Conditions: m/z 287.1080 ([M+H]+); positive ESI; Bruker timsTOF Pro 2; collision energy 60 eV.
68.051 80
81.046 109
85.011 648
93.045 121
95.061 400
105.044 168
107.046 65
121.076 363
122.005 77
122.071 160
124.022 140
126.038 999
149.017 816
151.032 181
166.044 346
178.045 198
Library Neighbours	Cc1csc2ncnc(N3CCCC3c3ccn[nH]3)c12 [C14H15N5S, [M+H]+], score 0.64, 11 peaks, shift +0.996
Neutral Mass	286.1001
Candidate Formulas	C13H14N6S (+2.3 ppm), C11H16FN4O2P (+4.3 ppm), C17H18O2S (-7.1 ppm); 39 CHNOPSFCl formulas within 10 ppm
Formula	C13H14N6S
Name	1-methyl-5-{5-methylthieno[2,3-d]pyrimidin-4-yl}-1H,4H,5H,6H-pyrrolo[3,4-c]pyrazol-3-amine
Smiles	Cc1csc2ncnc(N3Cc4c(N)nn(C)c4C3)c12
